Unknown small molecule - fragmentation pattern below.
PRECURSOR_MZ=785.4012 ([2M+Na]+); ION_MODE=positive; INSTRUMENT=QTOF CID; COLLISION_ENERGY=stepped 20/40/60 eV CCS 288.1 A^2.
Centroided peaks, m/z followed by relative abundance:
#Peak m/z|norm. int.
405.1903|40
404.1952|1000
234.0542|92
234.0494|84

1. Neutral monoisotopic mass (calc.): 381.2052
2. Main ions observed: 404.1952 C22H27N3NaO3+, 234.0542 C15H8NO2+
3. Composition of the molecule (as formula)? C22H27N3O3
4. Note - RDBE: 11
5. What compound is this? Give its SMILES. CCCC(=O)NC1CCCN(C(=O)c2cc(-c3ccccc3)c(C)[nH]c2=O)C1
6. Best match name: N-[1-(6-methyl-2-oxo-5-phenyl-1,2-dihydropyridine-3-carbonyl)piperidin-3-yl]butanamide
